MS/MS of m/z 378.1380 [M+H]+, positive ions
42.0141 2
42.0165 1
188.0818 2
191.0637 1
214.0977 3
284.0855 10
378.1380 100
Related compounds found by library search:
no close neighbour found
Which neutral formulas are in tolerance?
C11H23Cl2F2N7O (-0.5 ppm), C20H19N5OS (-0.8 ppm), C15H22F2N3O4P (-2.3 ppm); 49 CHNOPSFCl formulas within 5 ppm
Proposed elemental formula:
C20H19N5OS
Sum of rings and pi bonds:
14
Identify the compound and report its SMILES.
Cc1cccc2sc(N3CCN(c4cc(=O)n5ccccc5n4)CC3)nc12
Q: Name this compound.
2-[4-(4-methyl-1,3-benzothiazol-2-yl)piperazin-1-yl]-4H-pyrido[1,2-a]pyrimidin-4-one
MS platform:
Orbitrap ID-X
CE:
20% (normalized)
